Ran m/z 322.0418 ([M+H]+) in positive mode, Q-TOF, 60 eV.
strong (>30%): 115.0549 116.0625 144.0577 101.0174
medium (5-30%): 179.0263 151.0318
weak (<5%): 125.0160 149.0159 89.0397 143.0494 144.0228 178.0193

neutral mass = 321.0339
fragments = 179.0263 C10H8ClO+; 125.0160 C7H6Cl+; 116.0625 C9H8+; 115.0549 C9H7+; 101.0174 C3H5N2S+
diagnostic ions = 125.0160 = chlorobenzyl
formula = C14H12ClN3O2S
rdbe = 10
smiles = c12cc(Cl)ccc1oc(C(C)NC(=O)c1snnc1C)c2
